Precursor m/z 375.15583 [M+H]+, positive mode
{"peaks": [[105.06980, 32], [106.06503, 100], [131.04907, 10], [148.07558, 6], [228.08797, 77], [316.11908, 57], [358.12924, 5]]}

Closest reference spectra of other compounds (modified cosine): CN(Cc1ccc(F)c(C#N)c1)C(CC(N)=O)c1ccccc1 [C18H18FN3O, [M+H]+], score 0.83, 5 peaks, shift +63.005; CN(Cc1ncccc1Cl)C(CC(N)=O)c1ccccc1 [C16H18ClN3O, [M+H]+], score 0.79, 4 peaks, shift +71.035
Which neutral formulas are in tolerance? C15H19ClN10 (+0.8 ppm), C20H18N6O2 (-1.5 ppm), C17H24F6S (-4.6 ppm); 53 CHNOPSFCl formulas within 5 ppm
Formula: C20H18N6O2
Give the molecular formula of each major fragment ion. 316.11908 C18H14N5O+; 228.08797 C11H10N5O+; 106.06503 C7H8N+
Candidate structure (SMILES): NC(=O)CC(Nc1nc2c(cnn2-c2ccccc2)c(=O)[nH]1)c1ccccc1
MS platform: Orbitrap ID-X
CE: NCE 30%
